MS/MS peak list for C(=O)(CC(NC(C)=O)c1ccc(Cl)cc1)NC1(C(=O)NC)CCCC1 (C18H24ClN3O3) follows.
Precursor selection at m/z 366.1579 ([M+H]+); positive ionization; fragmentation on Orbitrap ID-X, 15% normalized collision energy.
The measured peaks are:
{84.0806, 100} <C5H10N+>,{143.1178, 8} <C7H15N2O+>,{182.0366, 5} <C9H9ClNO+>,{224.0474, 5} <C11H11ClNO2+>,{248.0836, 4} <C14H15ClNO+>,{276.0785, 39} <C15H15ClNO2+>,{307.1207, 18} <C16H20ClN2O2+>,{335.1154, 45} <C17H20ClN2O3+>
